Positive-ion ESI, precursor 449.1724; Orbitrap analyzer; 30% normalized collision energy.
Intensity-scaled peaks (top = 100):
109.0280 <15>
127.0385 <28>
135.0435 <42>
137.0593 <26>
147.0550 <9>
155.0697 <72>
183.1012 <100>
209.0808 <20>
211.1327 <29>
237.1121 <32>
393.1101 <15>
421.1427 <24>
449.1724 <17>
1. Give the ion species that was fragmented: [M+H]+
2. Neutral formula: C22H28N2O6S
3. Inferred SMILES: c1c(C(=O)Nc2ccc(N3CCCS3(=O)=O)cc2)cc(OCC)c(OCC)c1OCC
